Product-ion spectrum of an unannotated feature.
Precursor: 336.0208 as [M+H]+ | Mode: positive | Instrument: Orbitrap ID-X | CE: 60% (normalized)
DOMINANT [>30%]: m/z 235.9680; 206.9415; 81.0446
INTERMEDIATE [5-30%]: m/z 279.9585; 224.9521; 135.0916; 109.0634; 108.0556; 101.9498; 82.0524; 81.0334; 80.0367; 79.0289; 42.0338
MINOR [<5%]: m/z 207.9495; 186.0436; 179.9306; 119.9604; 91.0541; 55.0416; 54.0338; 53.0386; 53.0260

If [M+H]+ is correct, the neutral compound is 336.0208 - 1.0073 = 335.0135 Da.
The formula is C10H14IN3O2 (+1.3 ppm, RDBE 5).
Identify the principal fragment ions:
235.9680 C5H7IN3+, loss of C5H8O2 (Boc group as isobutene + CO2)
206.9415 C4H4IN2+, loss of C6H11NO2
108.0556 C5H6N3+, loss of C5H9IO2
82.0524 C4H6N2+, loss of C6H9INO2
81.0446 C4H5N2+, loss of C6H10INO2
81.0334 C5H5O+, loss of C5H10IN3O
79.0289 C4H3N2+, loss of C6H12INO2
The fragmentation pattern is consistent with CC(C)(C)OC(=O)N1Cc2[nH]nc(I)c2C1, formula C10H14IN3O2.
